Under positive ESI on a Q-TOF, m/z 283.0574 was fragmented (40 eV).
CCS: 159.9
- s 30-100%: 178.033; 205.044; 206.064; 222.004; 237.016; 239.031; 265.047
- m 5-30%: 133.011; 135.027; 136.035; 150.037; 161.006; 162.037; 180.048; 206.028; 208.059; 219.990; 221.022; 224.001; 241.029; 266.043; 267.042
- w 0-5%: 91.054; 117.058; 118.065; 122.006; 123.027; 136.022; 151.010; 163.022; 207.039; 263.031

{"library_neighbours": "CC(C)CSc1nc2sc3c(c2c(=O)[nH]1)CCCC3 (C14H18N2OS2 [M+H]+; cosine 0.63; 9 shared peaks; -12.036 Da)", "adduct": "[M+H]+", "candidate_formulas": "C10H8F2N6S (+0.7 ppm), C12H14N2O2S2 (+1.6 ppm), C7H15ClN6S2 (+4.6 ppm); 55 CHNOPSFCl formulas within 10 ppm", "formula": "C12H14N2O2S2", "fragments": "265.047 C12H13N2OS2+; 239.031 C10H11N2OS2+; 222.004 C10H8NOS2+", "smiles": "C1CCCc2sc3nc(SCCO)[nH]c(=O)c3c21"}
